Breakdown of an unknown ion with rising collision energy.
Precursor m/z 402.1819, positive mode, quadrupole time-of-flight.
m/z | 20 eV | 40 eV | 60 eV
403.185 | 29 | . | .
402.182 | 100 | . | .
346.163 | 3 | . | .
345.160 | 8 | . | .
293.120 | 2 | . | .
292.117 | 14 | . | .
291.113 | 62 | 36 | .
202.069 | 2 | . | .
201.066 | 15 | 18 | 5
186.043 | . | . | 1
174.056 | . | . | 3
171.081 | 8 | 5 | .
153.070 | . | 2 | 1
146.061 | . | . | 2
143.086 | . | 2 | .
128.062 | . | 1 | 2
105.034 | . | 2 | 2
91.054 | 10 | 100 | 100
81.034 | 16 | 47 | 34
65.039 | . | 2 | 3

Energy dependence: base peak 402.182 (C24H24N3O3+) at low CE -> 91.054 (C7H7+) at high CE.
1. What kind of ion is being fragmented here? [M+H]+
2. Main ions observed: 291.113 C18H15N2O2+; 201.066 C11H9N2O2+; 91.054 C7H7+; 81.034 C5H5O+
3. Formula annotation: C24H23N3O3
4. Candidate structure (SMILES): COc1ccc(-c2nn(Cc3ccccc3)cc2C(=O)N(C)Cc2ccco2)cc1
